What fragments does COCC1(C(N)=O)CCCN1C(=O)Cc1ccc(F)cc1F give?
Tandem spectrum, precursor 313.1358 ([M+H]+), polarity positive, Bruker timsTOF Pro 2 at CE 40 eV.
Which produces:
mz: [114.0914,127.0362,82.0648,127.0333,85.0652]
i: [1.000,0.184,0.182,0.054,0.040]
annotation: ["C6H12NO+","C7H5F2+","C5H8N+",null,"C5H9O+"]
Collision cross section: 240.3
